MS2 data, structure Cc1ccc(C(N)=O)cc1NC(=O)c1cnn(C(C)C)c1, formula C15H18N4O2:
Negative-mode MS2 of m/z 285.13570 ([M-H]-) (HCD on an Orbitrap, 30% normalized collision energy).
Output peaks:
dominant: m/z 109.07662 [C6H9N2-]
intermediate: m/z 41.99808 [CNO-] / 67.02962 [C3H3N2-] / 149.07116 [C8H9N2O-] / 175.05068 [C9H7N2O2-] / 285.13542 [C15H17N4O2-]
